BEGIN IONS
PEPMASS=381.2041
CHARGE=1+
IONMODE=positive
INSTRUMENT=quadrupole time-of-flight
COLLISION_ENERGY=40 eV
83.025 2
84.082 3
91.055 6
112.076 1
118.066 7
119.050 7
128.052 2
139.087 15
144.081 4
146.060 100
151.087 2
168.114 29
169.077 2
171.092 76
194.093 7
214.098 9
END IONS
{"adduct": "[M+H]+", "neutral_mass": "380.1961", "formula": "C20H24N6O2", "smiles": "Cc1noc(C2CCCN(C(=O)NCc3ccccc3Cn3cccn3)C2)n1"}
